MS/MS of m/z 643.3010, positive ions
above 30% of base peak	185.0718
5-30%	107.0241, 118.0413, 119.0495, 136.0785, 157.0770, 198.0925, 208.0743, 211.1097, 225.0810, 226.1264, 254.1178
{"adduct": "[2M+H]+", "formula": "C19H19N3O2", "fragments": "254.1178 C16H16NO2+; 208.0743 C14H10NO+; 198.0925 C13H12NO+; 185.0718 C11H9N2O+; 157.0770 C10H9N2+; 119.0495 C8H7O+", "smiles": "c1(C(=O)Nc2ccccc2OCC)ccc(Cn2cccn2)cc1", "name": "N-(2-ethoxyphenyl)-4-[(1H-pyrazol-1-yl)methyl]benzamide", "instrument": "Bruker timsTOF Pro 2", "collision_energy": "60 eV", "ccs": "245.3"}
